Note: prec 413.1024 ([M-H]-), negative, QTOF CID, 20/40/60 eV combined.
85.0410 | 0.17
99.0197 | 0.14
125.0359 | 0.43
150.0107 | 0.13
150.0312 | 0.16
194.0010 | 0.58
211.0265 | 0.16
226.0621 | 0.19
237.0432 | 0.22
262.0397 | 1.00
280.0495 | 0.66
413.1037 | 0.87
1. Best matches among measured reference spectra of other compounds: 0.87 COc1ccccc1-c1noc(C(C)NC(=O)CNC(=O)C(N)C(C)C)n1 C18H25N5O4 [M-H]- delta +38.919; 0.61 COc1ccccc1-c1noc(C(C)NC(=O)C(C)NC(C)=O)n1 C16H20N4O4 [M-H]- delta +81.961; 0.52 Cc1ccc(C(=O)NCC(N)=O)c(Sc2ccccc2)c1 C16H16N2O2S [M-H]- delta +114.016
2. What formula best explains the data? C20H19ClN4O4
3. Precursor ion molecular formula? C20H18ClN4O4-
4. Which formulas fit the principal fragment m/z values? 237.0432 C11H10ClN2O2-; 226.0621 C12H8N3O2-; 194.0010 C9H5ClNO2-; 125.0359 C5H5N2O2-; 85.0410 C3H5N2O-
5. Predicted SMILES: C(C)(NC(=O)CNC(=O)c1ccccc1Cl)c1nc(-c2ccccc2OC)no1
6. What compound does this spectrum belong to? 2-[(2-chlorophenyl)formamido]-N-{1-[3-(2-methoxyphenyl)-1,2,4-oxadiazol-5-yl]ethyl}acetamide
